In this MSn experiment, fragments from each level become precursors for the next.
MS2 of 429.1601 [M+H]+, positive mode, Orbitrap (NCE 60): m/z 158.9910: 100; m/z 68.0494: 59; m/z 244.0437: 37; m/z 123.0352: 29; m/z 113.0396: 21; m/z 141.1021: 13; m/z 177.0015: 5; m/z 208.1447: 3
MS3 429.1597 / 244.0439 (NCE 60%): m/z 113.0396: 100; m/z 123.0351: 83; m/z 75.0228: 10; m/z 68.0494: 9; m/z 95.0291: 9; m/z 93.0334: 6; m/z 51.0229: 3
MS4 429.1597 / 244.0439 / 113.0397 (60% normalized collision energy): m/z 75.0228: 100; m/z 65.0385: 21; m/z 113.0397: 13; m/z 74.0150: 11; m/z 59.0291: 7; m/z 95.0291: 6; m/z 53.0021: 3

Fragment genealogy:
C18H26FN4O5S+, minus C8H15N3O2 gives C10H11FNO3S+
Q: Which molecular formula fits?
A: C18H25FN4O5S
Q: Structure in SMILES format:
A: O=C(N)N1CCCC(CNC(=O)C2CC(O)CN2S(=O)(=O)c2ccc(F)cc2)C1
